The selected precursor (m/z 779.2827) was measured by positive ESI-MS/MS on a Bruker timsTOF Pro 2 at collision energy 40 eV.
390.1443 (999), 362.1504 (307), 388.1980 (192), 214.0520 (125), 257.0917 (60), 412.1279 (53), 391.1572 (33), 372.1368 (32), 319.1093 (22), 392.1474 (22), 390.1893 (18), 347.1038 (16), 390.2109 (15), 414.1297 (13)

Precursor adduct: [2M+H]+
Which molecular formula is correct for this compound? C22H19N3O4
Groups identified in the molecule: amide, lactam, benzene ring, piperazine, furan
Report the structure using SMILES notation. O=C(Nc1cccc(C(=O)N2CCNC(=O)C2c2ccccc2)c1)c1ccco1
